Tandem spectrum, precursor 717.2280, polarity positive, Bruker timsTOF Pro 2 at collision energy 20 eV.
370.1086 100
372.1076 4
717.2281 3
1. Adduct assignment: [2M+Na]+
2. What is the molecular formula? C18H21NO4S
3. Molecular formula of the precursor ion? C36H42N2NaO8S2+
